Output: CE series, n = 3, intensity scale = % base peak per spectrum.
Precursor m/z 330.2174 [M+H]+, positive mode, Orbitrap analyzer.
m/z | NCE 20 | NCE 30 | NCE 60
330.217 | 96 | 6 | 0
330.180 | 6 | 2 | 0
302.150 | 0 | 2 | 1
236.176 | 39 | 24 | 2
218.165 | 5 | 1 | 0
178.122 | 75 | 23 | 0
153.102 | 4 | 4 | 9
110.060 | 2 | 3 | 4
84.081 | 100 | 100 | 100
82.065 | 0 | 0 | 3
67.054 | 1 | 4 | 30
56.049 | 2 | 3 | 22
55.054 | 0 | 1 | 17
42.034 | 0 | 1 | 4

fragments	236.176 C13H22N3O+; 178.122 C11H16NO+; 84.081 C5H10N+; 67.054 C5H7+; 56.049 C3H6N+; 55.054 C4H7+
formula	C19H27N3O2
smiles	CC(C)(C)c1ccc(OCC2CCN(C(=O)C3CC=CC3)C2)nn1
